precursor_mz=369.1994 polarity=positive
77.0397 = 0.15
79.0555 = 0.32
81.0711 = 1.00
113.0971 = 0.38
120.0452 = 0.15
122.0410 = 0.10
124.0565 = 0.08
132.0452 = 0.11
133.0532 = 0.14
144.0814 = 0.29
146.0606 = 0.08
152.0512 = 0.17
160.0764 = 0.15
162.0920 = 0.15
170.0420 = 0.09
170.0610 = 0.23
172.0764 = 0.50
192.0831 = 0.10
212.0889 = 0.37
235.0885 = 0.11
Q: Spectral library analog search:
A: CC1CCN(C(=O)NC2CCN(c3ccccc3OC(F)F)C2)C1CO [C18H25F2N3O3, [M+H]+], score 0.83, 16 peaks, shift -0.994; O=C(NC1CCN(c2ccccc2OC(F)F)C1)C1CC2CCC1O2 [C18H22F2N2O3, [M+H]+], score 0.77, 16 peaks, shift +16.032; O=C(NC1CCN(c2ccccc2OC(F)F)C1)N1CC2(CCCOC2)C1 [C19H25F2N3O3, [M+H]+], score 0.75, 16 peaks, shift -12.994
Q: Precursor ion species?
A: [M+H]+
Q: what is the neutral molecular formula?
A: C19H26F2N2O3
Q: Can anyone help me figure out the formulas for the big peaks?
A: 212.0889 C11H12F2NO+, 170.0420 C8H6F2NO+, 146.0606 C9H8NO+, 113.0971 C7H13O+, 81.0711 C6H9+
Q: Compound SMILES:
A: COC1(C(=O)NC2CCN(c3ccccc3OC(F)F)C2)CCCCC1
Q: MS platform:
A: Bruker timsTOF Pro 2
Q: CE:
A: 60 eV
